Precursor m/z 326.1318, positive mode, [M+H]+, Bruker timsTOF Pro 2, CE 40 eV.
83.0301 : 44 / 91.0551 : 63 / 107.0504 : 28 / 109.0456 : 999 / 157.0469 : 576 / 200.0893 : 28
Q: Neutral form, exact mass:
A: 325.1238
Q: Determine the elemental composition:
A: C15H17F2N3O3
Q: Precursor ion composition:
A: C15H18F2N3O3+
Q: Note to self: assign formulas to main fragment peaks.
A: 157.0469 C8H7F2O+
Q: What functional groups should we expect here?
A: amide; tertiary amine; benzene ring
Q: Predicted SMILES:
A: Cc1cc(NC(=O)CN(C)Cc2ccccc2OC(F)F)no1
